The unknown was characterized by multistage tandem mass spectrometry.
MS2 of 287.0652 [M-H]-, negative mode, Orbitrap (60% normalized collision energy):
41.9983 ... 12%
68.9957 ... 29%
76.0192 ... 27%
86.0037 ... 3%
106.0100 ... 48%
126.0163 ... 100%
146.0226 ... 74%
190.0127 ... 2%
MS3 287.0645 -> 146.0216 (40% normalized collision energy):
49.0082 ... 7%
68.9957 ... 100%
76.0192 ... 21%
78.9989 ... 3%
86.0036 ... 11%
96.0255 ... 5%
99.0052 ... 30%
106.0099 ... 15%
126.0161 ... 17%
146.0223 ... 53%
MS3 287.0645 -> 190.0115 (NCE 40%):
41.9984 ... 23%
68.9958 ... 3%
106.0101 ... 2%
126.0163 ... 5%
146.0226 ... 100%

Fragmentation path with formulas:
C12H10F3N2O3- -(C6H7NO3)-> C6H3F3N-
Q: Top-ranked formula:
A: C12H11F3N2O3
Q: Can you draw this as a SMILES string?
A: O=C(O)C1CCN(C(=O)c2ccc(C(F)(F)F)cn2)C1
